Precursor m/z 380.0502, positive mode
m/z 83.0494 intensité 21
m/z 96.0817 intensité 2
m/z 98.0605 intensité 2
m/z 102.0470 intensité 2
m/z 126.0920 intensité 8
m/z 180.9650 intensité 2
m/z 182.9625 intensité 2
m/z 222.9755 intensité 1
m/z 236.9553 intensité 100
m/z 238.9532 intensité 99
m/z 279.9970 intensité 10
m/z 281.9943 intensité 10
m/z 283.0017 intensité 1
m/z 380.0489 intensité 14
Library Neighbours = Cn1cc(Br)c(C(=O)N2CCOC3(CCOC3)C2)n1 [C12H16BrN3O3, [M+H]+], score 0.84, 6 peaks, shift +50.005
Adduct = [M+H]+
Formula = C17H18BrNO4
Fragments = 279.9970 C12H11BrNO2+, 236.9553 C10H6BrO2+, 126.0920 C7H12NO+, 83.0494 C5H7O+
Smiles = Cc1c(C(=O)N2CCOCC23CCOC3)oc2c(Br)cccc12
Instrument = Bruker timsTOF Pro 2
Collision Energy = 40 eV
Ccs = 175.1
